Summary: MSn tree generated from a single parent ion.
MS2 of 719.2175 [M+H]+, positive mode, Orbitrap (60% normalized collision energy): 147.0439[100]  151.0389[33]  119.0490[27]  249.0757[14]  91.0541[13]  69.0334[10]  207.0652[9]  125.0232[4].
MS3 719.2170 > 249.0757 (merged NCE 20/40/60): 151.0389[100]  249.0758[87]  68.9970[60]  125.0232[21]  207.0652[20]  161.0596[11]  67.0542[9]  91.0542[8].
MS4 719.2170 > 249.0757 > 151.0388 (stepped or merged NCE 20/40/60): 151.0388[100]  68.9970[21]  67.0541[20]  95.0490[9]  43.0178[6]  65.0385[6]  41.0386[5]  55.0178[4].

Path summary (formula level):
C34H39O17+ -(C21H26O12)-> C13H13O5+ -(C5H6O2)-> C8H7O3+
Neutral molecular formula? C34H38O17
Annotated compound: Aloenin B
Give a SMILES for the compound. COc1cc(-c2c(C)cc(OC3OC(CO)C(O)C(O)C3O)cc2OC2OC(CO)C(O)C(O)C2OC(=O)C=Cc2ccc(O)cc2)oc(=O)c1
